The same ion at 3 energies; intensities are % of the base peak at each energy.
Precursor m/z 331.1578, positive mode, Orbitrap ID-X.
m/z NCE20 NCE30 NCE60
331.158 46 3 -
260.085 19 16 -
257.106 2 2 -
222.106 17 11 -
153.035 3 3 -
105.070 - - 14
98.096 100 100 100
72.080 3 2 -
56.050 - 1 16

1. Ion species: [M+H]+
2. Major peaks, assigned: 260.085 C13H14N3OS+, 105.070 C8H9+, 98.096 C6H12N+, 56.050 C3H6N+
3. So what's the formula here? C17H22N4OS
4. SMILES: Cc1ccccc1Cc1n[nH]c(SCCN2CCCC2)nc1=O
